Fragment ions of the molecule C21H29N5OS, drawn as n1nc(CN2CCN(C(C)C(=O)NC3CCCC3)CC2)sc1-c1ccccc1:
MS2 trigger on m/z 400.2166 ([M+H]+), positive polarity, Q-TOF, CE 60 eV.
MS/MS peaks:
82.0657	113	C5H8N+
83.0617	125	C4H7N2+
84.0813	30	C5H10N+
96.0450	41	C5H6NO+
97.0768	131	C5H9N2+
98.0845	999	C5H10N2+
110.0848	41	C6H10N2+
113.0719	51	C5H9N2O+
113.1082	80	C6H13N2+
125.1081	465	C7H13N2+
127.1241	24	C7H15N2+
238.1926	41	C13H24N3O+
